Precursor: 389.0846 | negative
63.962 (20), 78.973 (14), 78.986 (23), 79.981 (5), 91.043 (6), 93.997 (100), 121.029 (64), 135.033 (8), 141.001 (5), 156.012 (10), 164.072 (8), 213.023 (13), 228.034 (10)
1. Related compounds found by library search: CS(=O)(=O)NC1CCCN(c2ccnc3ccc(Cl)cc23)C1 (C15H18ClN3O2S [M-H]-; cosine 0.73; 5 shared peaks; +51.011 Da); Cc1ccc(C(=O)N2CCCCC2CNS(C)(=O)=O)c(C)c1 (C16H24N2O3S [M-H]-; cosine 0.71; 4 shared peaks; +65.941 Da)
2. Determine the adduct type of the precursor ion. [M-H]-
3. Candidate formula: C15H22N2O6S2
4. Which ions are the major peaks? 121.029 C7H5O2-; 93.997 CH4NO2S-; 78.986 CH3O2S-
5. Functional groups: ester, sulfonamide, benzene ring, piperidine
6. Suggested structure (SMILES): CCOC(=O)c1cccc(S(=O)(=O)N2CCCC(NS(C)(=O)=O)C2)c1
7. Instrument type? Orbitrap ID-X
8. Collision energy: NCE 60
